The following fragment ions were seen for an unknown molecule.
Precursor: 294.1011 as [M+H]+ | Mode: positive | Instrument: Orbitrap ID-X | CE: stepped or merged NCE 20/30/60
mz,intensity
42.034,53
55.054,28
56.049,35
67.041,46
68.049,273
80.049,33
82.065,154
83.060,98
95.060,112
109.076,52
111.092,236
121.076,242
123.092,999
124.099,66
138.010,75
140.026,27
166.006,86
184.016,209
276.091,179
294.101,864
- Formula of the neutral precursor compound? C14H16ClN3O2
- Propose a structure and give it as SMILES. C(=O)(O)c1cc(NCc2cn(C)nc2CC)ccc1Cl
